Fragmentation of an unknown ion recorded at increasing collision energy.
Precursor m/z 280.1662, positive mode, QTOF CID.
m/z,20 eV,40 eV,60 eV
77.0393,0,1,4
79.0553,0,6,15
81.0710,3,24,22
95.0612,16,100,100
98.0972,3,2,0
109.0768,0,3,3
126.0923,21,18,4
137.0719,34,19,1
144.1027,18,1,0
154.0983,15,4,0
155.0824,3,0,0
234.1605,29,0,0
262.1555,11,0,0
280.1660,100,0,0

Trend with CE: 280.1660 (C14H22N3O3+) dominant early, 95.0612 (C5H7N2+) dominant late.
ADDUCT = [M+H]+
FRAGMENTS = 262.1555 C14H20N3O2+; 234.1605 C13H20N3O+; 154.0983 C7H12N3O+; 144.1027 C7H14NO2+; 137.0719 C7H9N2O+; 126.0923 C7H12NO+; 95.0612 C5H7N2+; 81.0710 C6H9+
FORMULA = C14H21N3O3
SMILES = Cn1cc(CCC(=O)NC2CCC(C(=O)O)CC2)cn1
